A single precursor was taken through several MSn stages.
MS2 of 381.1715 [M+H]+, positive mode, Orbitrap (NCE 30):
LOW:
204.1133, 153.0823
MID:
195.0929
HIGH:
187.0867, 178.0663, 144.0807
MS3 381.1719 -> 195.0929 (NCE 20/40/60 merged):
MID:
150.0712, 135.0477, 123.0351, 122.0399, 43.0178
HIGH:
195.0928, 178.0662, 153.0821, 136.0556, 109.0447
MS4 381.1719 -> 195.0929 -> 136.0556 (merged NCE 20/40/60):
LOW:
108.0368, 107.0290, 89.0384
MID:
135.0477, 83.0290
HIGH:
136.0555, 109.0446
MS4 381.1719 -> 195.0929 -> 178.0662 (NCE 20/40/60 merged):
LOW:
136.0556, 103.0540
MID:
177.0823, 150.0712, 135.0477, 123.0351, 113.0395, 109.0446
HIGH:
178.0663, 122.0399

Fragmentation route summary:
C21H22FN4O2+ -(C11H10N2O)-> C10H12FN2O+ -(C2H5NO)-> C8H7FN+
C21H22FN4O2+ -(C11H10N2O)-> C10H12FN2O+ -(H3N)-> C10H9FNO+
Neutral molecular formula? C21H21FN4O2. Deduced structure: C(Cc1c[nH]c2ccccc12)NC(=O)NC1CC(=O)N(c2ccc(F)cc2)C1.
